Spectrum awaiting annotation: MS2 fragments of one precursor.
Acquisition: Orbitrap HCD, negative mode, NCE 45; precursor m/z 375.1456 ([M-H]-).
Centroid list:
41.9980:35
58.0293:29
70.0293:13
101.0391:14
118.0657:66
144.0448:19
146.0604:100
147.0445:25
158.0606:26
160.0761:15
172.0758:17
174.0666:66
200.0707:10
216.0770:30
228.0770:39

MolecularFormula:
C21H20N4O3
Structure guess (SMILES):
O=C(CCC1Cc2ccccc2NC1=O)Nc1c(-c2ccccc2)[nH][nH]c1=O
